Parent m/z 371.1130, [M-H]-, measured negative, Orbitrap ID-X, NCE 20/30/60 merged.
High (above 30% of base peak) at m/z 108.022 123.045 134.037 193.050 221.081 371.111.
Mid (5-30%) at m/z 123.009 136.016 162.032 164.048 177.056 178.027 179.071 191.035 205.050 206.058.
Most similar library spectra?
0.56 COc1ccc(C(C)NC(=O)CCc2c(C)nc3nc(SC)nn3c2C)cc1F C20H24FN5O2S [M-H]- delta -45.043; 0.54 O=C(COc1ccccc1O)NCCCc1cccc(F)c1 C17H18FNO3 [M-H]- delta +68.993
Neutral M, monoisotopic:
372.1209
Top-ranked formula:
C20H20O7
For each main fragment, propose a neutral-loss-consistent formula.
221.081 C12H13O4-, 206.058 C11H10O4-, 193.050 C10H9O4-, 178.027 C9H6O4-, 177.056 C10H9O3-, 134.037 C8H6O2-, 123.045 C7H7O2-, 108.022 C6H4O2-
Give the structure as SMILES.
COc1cc(C(=O)C2(C)OC2(C)C(=O)c2ccc(O)c(OC)c2)ccc1O
What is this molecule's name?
[3-(4-hydroxy-3-methoxybenzoyl)-2,3-dimethyloxiran-2-yl]-(4-hydroxy-3-methoxyphenyl)methanone
